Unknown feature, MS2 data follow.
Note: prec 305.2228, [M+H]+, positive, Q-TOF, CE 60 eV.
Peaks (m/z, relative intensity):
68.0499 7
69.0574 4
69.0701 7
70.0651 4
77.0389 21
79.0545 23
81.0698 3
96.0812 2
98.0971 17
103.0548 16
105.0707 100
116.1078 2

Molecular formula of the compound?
C18H28N2O2
Compound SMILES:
c1cc(CC(CC)NC(=O)N2CCC(C(C)O)C2)ccc1C
Molecule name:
3-(1-hydroxyethyl)-N-[1-(4-methylphenyl)butan-2-yl]pyrrolidine-1-carboxamide
